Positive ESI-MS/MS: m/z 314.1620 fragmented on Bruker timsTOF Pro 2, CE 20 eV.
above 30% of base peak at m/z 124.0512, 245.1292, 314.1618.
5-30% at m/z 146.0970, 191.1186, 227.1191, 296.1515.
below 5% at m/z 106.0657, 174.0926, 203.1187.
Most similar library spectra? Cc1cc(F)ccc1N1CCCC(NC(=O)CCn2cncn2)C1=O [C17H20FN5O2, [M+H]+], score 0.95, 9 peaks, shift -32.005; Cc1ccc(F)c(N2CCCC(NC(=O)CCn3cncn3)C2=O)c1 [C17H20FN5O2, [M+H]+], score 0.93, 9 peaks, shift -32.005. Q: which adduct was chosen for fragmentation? [M+H]+. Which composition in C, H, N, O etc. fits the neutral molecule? C16H19N5O2. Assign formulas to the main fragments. 296.1515 C16H18N5O+, 245.1292 C14H17N2O2+, 227.1191 C14H15N2O+, 203.1187 C12H15N2O+, 191.1186 C11H15N2O+, 146.0970 C10H12N+, 124.0512 C5H6N3O+. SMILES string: O=C(CCn1cncn1)NC1CCCN(c2ccccc2)C1=O.
